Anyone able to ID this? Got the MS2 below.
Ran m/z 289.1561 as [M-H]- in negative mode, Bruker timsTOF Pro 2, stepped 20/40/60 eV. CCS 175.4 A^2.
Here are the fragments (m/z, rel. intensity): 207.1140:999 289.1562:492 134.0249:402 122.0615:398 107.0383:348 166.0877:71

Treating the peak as [M-H]- leaves a neutral of 289.1561 + 1.0073 = 290.1634 Da.
How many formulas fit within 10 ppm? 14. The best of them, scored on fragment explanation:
C16H22N2O3 +1.2 ppm, 100%
C13H23FN2O4 -2.8 ppm, 37%
C11H23ClN6O +4.1 ppm, 82%
C10H23N6O2P +4.7 ppm, 82%
C9H19FN8O2 +6.5 ppm, 82%
Top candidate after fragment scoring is C16H22N2O3 at +1.2 ppm with RDBE 7.
Breaking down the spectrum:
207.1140 C11H15N2O2-, loss of C5H6O
166.0877 C9H12NO2-, loss of C7H9NO
134.0249 C7H4NO2-, loss of C9H17NO
122.0615 C7H8NO-, loss of C9H13NO2
107.0383 C6H5NO-, loss of C10H16NO2
Q: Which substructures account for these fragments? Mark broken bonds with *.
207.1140 *N(CC)CC(=O)Nc1cccc(OC)c1
134.0249 *Oc1cccc(NC(*)=O)c1
122.0615 *Nc1cccc(OC)c1
107.0383 *Nc1cccc(O*)c1
Correct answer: O(C)c1cccc(NC(=O)CN(CC)C(=O)C2CCC2)c1 with formula C16H22N2O3
